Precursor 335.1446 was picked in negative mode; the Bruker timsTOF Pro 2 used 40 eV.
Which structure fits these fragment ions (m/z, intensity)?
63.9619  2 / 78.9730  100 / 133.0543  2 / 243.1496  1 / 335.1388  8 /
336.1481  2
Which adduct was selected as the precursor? [M-H]-. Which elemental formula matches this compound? C17H24N2O3S. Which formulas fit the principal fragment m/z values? 78.9730 HNO2S-. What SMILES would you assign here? NS(=O)(=O)Cc1cccc(C(=O)N2CCCC2C2CCCC2)c1.
